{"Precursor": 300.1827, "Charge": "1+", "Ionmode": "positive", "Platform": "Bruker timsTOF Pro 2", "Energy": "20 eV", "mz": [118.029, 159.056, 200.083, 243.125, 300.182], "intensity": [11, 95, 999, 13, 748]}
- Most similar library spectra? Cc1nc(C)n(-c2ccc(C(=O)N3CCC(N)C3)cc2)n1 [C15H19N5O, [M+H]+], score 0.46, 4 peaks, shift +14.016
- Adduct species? [M+H]+
- Uncharged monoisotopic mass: 299.1746
- Formulas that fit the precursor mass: C13H22FN5O2 (-1.1 ppm), C16H21N5O (+2.7 ppm), C12H26FNO6 (+3.4 ppm), C11H27FN3O3P (-6.6 ppm), C13H25N5OS (-8.5 ppm); 15 CHNOPSFCl formulas within 10 ppm
- Which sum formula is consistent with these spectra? C16H21N5O
- Functional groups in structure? amide; secondary amine; benzene ring; piperazine
- Identify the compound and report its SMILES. c1cc(-n2nc(C)nc2C)ccc1C(=O)N1CCNC(C)C1
